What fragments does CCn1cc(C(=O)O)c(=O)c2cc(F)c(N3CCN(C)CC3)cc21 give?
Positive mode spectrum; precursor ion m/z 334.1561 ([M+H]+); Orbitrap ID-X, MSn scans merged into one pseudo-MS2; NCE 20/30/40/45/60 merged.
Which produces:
-----
58.0650 ... 28 [C3H8N+]
70.0649 ... 14 [C4H8N+]
203.0615 ... 18 [C11H8FN2O+]
204.0694 ... 13 [C11H9FN2O+]
205.0772 ... 38 [C11H10FN2O+]
233.1086 ... 100 [C13H14FN2O+]
290.1666 ... 91 [C16H21FN3O+]
334.1561 ... 86 [C17H21FN3O3+]
-----
